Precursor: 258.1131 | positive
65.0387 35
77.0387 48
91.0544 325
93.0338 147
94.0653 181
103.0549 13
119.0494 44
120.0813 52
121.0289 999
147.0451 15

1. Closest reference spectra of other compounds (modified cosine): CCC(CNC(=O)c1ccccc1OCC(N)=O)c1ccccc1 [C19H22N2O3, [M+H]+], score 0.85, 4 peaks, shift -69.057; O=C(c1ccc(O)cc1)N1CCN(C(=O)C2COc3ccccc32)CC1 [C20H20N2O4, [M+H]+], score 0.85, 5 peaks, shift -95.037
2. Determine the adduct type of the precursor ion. [M+H]+
3. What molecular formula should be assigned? C15H15NO3
4. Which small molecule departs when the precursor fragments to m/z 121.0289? C8H11NO
5. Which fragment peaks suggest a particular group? 77.0387 = phenyl
6. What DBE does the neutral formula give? 9
7. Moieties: amide; alcohol; benzene ring
8. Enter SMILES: O=C(Nc1ccccc1)c1ccccc1OCCO
9. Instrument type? Bruker timsTOF Pro 2
10. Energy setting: 40 eV
11. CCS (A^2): 155.6
